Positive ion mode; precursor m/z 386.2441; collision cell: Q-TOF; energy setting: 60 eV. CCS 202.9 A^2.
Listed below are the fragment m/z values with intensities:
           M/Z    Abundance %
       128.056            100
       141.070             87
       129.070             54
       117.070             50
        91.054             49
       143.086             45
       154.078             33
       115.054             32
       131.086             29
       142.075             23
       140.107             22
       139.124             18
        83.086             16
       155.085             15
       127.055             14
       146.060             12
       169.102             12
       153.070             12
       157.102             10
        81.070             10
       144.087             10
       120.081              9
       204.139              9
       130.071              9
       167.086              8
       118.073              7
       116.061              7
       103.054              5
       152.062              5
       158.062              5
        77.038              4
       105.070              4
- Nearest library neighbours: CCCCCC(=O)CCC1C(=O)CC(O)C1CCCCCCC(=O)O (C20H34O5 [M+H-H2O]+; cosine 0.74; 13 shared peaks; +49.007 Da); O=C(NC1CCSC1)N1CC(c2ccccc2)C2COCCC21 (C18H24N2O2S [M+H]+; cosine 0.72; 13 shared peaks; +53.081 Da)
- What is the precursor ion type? [M+H]+
- Neutral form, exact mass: 385.2365
- Candidate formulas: C22H31N3O3 (+0.7 ppm), C19H38ClF2NS (-3.5 ppm), C20H36NO4P (-3.6 ppm), C16H33F2N3O5 (-5.2 ppm), C17H37ClFN3OS (+10.0 ppm); 44 CHNOPSFCl formulas within 10 ppm
- Top-ranked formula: C22H31N3O3
- Assigned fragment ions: 141.070 C11H9+, 129.070 C10H9+, 117.070 C9H9+
- Putative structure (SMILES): C(=O)(NC)C1CCC(NC(=O)N2CC(c3ccccc3)C3COCCC32)CC1
- Identity: N-[4-(methylcarbamoyl)cyclohexyl]-3-phenyl-octahydropyrano[4,3-b]pyrrole-1-carboxamide
